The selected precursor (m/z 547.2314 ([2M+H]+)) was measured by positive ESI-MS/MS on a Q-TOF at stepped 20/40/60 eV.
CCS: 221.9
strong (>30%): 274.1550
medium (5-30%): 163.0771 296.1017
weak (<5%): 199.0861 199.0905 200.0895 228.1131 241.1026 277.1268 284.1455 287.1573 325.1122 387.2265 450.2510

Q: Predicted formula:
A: C14H15N3O3
Q: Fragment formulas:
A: 163.0771 C10H11O2+
Q: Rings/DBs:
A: 9
Q: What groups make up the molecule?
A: amide; methoxy; benzene ring; pyrazole
Q: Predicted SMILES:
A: COc1ccc2c(c1)C(NC(=O)c1cn[nH]c1)CCO2
